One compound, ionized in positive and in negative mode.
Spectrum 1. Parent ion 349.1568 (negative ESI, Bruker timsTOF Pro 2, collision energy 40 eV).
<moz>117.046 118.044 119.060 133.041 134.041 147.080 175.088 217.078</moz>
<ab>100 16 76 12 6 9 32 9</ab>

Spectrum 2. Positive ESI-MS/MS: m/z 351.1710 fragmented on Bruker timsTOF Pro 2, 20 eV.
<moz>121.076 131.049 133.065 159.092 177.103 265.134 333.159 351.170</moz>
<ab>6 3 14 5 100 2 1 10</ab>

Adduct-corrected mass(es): 350.1641 from 349.1568 as [M-H]-; 350.1637 from 351.1710 as [M+H]+.
Formula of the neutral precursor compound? C21H22N2O3
Annotate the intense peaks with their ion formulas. from the [M+H]+ precursor, 177.103 C10H13N2O+; 159.092 C10H11N2+; 133.065 C9H9O+; 121.076 C7H9N2+
Proposed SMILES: CC1CN(C(=O)CC2CCOc3ccccc32)c2ccccc2NC1=O
